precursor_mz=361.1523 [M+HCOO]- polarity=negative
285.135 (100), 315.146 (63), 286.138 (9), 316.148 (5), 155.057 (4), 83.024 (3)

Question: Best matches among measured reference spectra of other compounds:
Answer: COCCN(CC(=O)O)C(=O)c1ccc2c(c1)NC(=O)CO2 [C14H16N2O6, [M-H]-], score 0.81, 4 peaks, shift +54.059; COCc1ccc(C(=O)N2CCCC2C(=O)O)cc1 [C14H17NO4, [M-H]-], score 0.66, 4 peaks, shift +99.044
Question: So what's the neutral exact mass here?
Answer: 316.1535
Question: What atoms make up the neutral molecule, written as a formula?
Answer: C16H20N4O3
Question: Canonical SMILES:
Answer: C1(CO)(c2ccccc2)CCN(C(=O)NCc2nonc2C)C1
Question: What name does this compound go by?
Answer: 3-(hydroxymethyl)-N-[(4-methyl-1,2,5-oxadiazol-3-yl)methyl]-3-phenylpyrrolidine-1-carboxamide
Question: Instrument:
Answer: Bruker timsTOF Pro 2
Question: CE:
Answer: 20 eV
Question: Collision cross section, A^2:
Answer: 183.3
